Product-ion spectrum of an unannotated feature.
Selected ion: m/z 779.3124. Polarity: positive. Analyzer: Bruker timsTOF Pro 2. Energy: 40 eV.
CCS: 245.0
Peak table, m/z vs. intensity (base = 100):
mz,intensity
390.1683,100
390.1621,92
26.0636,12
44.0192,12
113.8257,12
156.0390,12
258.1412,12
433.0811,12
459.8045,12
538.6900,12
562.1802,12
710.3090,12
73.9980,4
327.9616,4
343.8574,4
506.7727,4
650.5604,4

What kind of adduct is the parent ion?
[2M+H]+
Which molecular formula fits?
C18H23N5O3S
What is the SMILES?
Cn1cnnc1C1CCCN(S(=O)(=O)c2cccc(C(=O)NC3CC3)c2)C1
